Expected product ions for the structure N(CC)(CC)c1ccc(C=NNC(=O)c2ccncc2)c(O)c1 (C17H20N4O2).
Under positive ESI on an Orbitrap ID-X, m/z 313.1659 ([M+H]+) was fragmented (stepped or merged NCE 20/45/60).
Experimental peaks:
80.049 : 25.4%
121.040 : 17.1%
147.056 : 43.9%
148.051 : 14.7%
163.123 : 24.3%
177.103 : 20.4%
191.118 : 52.3%
313.167 : 100.0%
